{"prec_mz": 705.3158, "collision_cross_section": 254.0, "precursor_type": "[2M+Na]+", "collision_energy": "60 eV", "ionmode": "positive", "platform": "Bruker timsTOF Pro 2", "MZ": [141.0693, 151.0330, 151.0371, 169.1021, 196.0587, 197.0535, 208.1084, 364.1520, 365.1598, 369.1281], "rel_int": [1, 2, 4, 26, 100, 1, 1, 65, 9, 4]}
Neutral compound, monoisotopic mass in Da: 341.1627
Predicted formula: C20H23NO4
Major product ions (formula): 364.1520 C20H23NNaO4+; 196.0587 C7H11NNaO4+; 169.1021 C13H13+; 151.0371 C6H8NaO3+
Structural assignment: CC1CC(C(=O)NC(C)(C)c2ccc3ccccc3c2)OC1C(=O)O
